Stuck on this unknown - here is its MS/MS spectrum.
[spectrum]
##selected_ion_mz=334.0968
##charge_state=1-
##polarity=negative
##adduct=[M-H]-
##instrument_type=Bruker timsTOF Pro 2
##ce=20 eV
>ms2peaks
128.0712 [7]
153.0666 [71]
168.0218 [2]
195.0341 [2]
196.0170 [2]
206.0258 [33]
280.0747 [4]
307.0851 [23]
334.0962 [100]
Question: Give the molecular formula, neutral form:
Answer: C16H18ClN3O3
Question: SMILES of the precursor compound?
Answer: Cc1cc(C(=O)NCc2nnc(C3CCCOC3)o2)ccc1Cl
Question: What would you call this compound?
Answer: 4-chloro-3-methyl-N-{[5-(oxan-3-yl)-1,3,4-oxadiazol-2-yl]methyl}benzamide
